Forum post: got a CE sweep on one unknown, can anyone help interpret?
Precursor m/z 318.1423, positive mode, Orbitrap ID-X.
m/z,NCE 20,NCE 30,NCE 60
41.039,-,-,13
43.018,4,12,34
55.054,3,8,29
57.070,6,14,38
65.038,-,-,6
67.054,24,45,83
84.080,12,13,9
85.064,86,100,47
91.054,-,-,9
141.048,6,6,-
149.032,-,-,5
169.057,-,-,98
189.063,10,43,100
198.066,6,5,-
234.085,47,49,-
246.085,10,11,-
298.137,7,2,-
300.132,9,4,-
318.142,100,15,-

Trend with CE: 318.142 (C14H19F3N3O2+) dominant early, 189.063 (C8H8F3N2+) dominant late.
{"adduct": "[M+H]+", "formula": "C14H18F3N3O2", "smiles": "C1CCOC1CNC(=O)Cn1nc(C(F)(F)F)cc1C1CC1"}
